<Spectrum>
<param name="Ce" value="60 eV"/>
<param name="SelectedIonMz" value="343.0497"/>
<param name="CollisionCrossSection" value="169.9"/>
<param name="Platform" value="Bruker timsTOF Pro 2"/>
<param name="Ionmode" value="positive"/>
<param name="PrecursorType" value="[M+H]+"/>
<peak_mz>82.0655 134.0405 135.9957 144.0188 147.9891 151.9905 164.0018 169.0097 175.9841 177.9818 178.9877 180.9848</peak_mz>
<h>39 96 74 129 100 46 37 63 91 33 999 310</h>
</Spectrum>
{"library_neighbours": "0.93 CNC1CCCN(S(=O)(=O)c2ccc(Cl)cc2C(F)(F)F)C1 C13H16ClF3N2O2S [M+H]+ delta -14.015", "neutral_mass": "342.0417", "formula": "C12H14ClF3N2O2S", "precursor_ion": "C12H15ClF3N2O2S+", "fragments": "178.9877 C7H3ClF3+; 82.0655 C5H8N+", "rdbe": "5", "name": "1-[4-chloro-2-(trifluoromethyl)benzenesulfonyl]piperidin-4-amine", "smiles": "FC(F)(F)c1cc(Cl)ccc1S(=O)(=O)N1CCC(N)CC1"}
